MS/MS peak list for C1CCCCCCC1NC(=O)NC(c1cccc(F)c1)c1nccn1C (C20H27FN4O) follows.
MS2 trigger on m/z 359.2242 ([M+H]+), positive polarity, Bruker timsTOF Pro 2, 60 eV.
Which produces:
strong (>30%): 148.0563 189.0828
medium (5-30%): 101.0391 121.0453 128.0499 162.0719 174.0590 188.0750
weak (<5%): 135.0549 169.0761 173.0509
